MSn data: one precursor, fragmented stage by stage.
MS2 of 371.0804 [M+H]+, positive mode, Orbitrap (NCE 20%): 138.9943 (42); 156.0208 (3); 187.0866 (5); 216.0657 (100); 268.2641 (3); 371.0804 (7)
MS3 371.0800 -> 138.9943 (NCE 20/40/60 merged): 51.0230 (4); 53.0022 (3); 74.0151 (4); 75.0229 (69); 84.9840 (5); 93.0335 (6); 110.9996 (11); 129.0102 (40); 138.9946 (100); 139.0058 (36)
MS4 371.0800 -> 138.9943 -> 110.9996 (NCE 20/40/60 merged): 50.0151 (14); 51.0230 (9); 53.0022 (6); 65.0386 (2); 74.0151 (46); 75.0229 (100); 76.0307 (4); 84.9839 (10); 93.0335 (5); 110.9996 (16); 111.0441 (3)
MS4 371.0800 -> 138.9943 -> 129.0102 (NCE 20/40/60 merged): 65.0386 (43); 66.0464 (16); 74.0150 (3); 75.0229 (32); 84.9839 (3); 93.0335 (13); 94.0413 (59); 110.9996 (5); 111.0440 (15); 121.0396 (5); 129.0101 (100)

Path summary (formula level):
C19H16ClN2O4+ -(C12H12N2O3)-> C7H4ClO+ -(CO)-> C6H4Cl+
Question: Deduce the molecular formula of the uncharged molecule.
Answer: C19H15ClN2O4
Question: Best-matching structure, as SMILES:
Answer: c1cc(Cl)ccc1C(=O)NC(Cc1cc(=O)[nH]c2ccccc12)C(=O)O
Question: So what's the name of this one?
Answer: rebamipide
